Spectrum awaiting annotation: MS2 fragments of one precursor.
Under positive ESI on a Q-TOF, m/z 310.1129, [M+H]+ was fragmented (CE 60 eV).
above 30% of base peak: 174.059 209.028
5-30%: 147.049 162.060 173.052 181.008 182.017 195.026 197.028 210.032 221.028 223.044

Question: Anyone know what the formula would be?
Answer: C15H17ClFN3O
Question: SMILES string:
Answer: NCC1(O)CCN(c2ccnc3cc(F)c(Cl)cc23)CC1
